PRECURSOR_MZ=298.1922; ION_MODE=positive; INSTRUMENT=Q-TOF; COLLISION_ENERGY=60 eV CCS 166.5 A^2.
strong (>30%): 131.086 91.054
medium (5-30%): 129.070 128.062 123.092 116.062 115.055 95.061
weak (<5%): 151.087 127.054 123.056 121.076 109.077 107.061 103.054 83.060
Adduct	[M+H]+
Formula	C18H23N3O
Name	(2S,3S)-2-(1-methyl-1H-imidazol-2-yl)-N-(1,2,3,4-tetrahydronaphthalen-2-yl)oxolan-3-amine
Smiles	Cn1ccnc1C1OCCC1NC1CCc2ccccc2C1
